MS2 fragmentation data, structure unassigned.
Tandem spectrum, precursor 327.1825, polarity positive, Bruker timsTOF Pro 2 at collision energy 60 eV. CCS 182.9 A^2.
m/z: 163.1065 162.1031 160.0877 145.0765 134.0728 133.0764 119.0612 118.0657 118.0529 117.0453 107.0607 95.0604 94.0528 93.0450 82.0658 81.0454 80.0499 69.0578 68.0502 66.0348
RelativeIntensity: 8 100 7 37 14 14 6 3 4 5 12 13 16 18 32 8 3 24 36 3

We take [M+H]+, so the intact neutral weighs 327.1825 - 1.0073 = 326.1752 Da.
Even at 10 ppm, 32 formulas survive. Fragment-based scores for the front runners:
C15H23FN4O3 -0.6 ppm, 85%
C18H22N4O2 +2.9 ppm, 85%
C15H26N4O2S -7.4 ppm, 85%
C11H19FN10O +7.6 ppm, 85%
Candidate C18H22N4O2 preferred (+2.9 ppm, RDBE 10); candidates such as C15H23FN4O3 achieve the same coverage only with more heteroatom kinds.
Product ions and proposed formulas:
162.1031 C9H12N3+, loss of C9H11NO2
145.0765 C9H9N2+, loss of C9H14N2O2
134.0728 C7H8N3+, loss of C11H15NO2
133.0764 C8H9N2+, loss of C10H14N2O2
94.0528 C5H6N2+, loss of C13H17N2O2
93.0450 C5H5N2+, loss of C13H18N2O2
82.0658 C5H8N+, loss of C13H15N3O2
69.0578 C4H7N+, loss of C14H16N3O2
68.0502 C4H6N+, loss of C14H17N3O2
Likely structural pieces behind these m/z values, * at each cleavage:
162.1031 *C1CCCN1Cc1ncccn1
134.0728 *CCN(*)Cc1ncccn1
94.0528 *Cc1ncccn1
93.0450 *Cc1ncccn1
The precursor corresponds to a C18H22N4O2 species with structure COc1ccc(C)cc1NC(=O)C1CCCN1Cc1ncccn1.
